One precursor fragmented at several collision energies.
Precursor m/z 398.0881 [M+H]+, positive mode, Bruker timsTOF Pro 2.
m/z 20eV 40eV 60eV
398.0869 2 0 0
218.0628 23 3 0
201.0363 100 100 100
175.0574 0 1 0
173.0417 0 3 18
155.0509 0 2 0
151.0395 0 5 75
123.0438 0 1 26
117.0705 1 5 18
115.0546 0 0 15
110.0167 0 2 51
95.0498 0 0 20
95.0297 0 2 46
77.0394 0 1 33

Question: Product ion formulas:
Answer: 218.0628 C9H10F2NO3+, 151.0395 C8H7O3+, 123.0438 C7H7O2+, 115.0546 C9H7+
Question: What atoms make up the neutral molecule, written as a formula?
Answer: C18H17F2NO5S
Question: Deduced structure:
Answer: COc1ccc(C(=O)NC2CS(=O)(=O)Cc3ccccc32)cc1OC(F)F
